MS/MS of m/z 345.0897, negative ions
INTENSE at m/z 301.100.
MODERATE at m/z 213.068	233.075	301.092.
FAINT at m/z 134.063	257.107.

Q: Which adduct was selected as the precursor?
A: [M-H]-
Q: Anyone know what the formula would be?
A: C17H15FN2O5
Q: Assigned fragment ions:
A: 301.100 C16H14FN2O3-; 233.075 C12H10FN2O2-
Q: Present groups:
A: carboxylic acid; amide; lactam; benzene ring; furan; aryl fluoride
Q: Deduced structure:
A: O=C(O)c1ccc(C(=O)NC2CCCN(c3ccccc3F)C2=O)o1
Q: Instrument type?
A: Bruker timsTOF Pro 2
Q: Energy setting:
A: 20 eV
Q: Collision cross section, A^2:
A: 187.8
